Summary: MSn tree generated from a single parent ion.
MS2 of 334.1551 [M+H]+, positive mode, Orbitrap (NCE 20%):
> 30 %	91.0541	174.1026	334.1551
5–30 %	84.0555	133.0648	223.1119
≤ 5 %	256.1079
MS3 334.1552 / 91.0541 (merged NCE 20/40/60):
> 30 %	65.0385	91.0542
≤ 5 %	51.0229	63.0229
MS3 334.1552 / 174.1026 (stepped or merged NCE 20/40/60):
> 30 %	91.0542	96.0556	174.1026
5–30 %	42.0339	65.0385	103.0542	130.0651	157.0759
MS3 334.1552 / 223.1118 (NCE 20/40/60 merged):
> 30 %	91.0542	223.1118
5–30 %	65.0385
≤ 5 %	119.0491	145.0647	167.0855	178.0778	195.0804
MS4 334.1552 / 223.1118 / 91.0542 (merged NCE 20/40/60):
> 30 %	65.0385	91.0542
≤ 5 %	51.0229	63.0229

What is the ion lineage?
C20H20N3O2+, minus C13H13N3O2 gives C7H7+
C20H20N3O2+, minus C10H8O2 gives C10H12N3+
1. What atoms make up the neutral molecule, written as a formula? C20H19N3O2
2. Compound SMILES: O=C(Nc1cnn(Cc2ccccc2)c1)C1CCOc2ccccc21
